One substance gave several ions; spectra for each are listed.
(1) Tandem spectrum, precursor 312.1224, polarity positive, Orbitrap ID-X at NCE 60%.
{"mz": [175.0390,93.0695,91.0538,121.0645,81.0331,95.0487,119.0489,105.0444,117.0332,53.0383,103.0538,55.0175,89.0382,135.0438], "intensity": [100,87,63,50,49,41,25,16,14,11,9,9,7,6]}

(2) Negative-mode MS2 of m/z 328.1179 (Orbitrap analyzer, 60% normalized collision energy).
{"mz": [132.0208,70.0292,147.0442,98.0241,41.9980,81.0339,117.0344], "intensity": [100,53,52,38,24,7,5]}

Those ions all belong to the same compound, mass 329.1257 from 312.1224 as [M+H-H2O]+, 329.1252 from 328.1179 as [M-H]-.
Identify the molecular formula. C18H19NO5
Major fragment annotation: from the [M+H-H2O]+ precursor, 175.0390 C10H7O3+; 121.0645 C8H9O+; 93.0695 C7H9+; 91.0538 C7H7+; 81.0331 C5H5O+
Candidate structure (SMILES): c12cccc(OC)c1oc(C(=O)NCC(C)(O)Cc1ccco1)c2
